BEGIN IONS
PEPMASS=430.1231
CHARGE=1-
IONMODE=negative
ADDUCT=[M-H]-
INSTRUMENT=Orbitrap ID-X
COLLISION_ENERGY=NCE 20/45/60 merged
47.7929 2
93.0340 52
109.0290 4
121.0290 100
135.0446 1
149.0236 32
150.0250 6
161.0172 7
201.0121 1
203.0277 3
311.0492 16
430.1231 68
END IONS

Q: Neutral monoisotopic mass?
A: 431.1304
Q: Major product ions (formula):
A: 149.0236 C8H5O3-, 121.0290 C7H5O2-, 93.0340 C6H5O-
Q: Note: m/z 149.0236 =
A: C8H5O3-
Q: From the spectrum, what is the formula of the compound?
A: C24H21N3O3S
Q: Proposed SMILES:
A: N#Cc1c(NC(=O)C2COc3ccccc3O2)sc2c1CCN(Cc1ccccc1)C2
